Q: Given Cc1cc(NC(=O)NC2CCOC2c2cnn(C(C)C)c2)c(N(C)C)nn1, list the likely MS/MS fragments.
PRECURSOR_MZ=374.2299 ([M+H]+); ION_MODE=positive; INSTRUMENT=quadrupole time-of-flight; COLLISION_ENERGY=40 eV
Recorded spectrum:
93.0450 30 C5H5N2+
110.0715 55 C5H8N3+
125.0952 24
136.0506 21 C6H6N3O+
138.0905 91 C8H12NO+
151.0980 49 C7H11N4+
153.1141 999 C7H13N4+
179.0934 479 C8H11N4O+
